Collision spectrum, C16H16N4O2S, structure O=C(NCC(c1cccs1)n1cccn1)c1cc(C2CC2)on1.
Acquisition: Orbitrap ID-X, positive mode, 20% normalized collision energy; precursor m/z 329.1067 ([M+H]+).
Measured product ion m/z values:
strong (>30%): 261.0693
medium (5-30%): 152.0164 243.0589
weak (<5%): 69.0334 97.0106 110.0600
